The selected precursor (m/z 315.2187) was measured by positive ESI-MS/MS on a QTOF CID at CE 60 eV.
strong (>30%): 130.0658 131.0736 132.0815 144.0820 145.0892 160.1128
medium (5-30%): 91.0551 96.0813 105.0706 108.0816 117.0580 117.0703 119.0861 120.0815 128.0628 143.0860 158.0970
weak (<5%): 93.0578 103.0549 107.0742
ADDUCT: [M+H]+
NEUTRAL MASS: 314.2107
PRECURSOR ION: C18H27N4O+
FRAGMENTS: 160.1128 C11H14N+, 145.0892 C10H11N+, 144.0820 C10H10N+
FORMULA: C18H26N4O
RDBE: 8
GROUPS: tertiary amine; aniline nitrogen; benzene ring; piperidine
SMILES: Cc1cccc(NC2CCN(Cc3nnc(C(C)C)o3)CC2)c1
